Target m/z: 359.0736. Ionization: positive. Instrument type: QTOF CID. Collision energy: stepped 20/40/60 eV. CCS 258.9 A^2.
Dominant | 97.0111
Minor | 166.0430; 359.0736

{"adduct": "[M+H]+", "formula": "C17H15ClN4OS", "smiles": "O=C(c1cn(Cc2cccs2)nn1)N1CCc2c(Cl)cccc2C1", "name": "5-chloro-2-{1-[(thiophen-2-yl)methyl]-1H-1,2,3-triazole-4-carbonyl}-1,2,3,4-tetrahydroisoquinoline"}
